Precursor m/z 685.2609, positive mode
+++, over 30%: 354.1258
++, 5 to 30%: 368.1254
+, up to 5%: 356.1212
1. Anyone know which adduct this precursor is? [2M+Na]+
2. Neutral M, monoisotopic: 331.1354
3. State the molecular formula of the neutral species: C17H21N3O2S
4. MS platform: Bruker timsTOF Pro 2
5. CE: 20 eV
6. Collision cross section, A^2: 266.2
